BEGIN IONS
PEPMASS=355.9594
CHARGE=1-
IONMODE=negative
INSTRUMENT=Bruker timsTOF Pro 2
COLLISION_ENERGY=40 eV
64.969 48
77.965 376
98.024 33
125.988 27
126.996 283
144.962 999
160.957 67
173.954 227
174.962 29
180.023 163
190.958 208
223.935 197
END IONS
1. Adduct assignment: [M-H]-
2. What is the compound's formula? C11H13Cl2NO4S2
3. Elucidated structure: O=S(=O)(NC(CCSC)C(=O)O)c1c(Cl)cccc1Cl
